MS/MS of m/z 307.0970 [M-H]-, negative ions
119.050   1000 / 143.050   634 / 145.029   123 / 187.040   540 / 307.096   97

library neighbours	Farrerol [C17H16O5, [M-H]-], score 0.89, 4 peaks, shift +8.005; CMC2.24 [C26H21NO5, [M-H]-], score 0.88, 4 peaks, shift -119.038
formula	C19H16O4
fragments	187.040 C11H7O3-; 145.029 C9H5O2-; 143.050 C10H7O-; 119.050 C8H7O-
rdbe	12
np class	Shikimates and Phenylpropanoids; Diarylheptanoids; Linear diarylheptanoids
groups	ketone, phenol, benzene ring
smiles	O=C(C=Cc1ccc(O)cc1)CC(=O)C=Cc1ccc(O)cc1
name	Bisdemethoxycurcumin
reported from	Curcuma longa, Curcuma zedoaria, Curcuma mangga, Curcuma xanthorrhiza and others
instrument	Orbitrap ID-X
collision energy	NCE 20%
